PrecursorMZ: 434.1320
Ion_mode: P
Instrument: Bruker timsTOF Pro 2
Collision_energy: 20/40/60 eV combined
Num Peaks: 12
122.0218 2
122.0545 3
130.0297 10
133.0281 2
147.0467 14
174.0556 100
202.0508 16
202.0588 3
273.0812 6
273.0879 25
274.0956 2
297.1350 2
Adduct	[M+H]+
Formula	C21H18F3N3O4
Precursor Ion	C21H19F3N3O4+
Smiles	CC(C(=O)N(C)CC(=O)Nc1ccccc1C(F)(F)F)N1C(=O)c2ccccc2C1=O
